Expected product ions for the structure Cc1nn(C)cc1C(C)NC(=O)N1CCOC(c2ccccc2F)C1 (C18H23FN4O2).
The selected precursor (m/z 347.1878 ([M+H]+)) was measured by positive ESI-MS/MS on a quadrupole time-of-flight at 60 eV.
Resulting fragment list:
- above 30% of base peak: 97.0770 [C5H9N2+]; 123.0925
- 5-30%: 70.0299 [C3H4NO+]; 82.0661; 166.0984
- below 5%: 80.0502; 95.0613; 96.0824; 107.0609 [C6H7N2+]; 108.0690; 109.0449 [C7H6F+]
